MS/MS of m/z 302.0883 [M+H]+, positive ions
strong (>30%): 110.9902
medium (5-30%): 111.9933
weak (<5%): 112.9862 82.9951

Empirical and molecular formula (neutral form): C13H19NO3S2. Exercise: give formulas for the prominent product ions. 110.9902 C5H3OS+; 82.9951 C4H3S+. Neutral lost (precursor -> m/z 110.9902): C8H17NO2S. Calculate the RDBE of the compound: 5. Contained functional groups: amide; sulfone; thiophene. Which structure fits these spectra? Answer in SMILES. CN(C(=O)c1ccsc1)C1CCCCC1S(C)(=O)=O. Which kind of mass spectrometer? Bruker timsTOF Pro 2. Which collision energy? 40 eV. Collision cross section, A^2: 160.6.
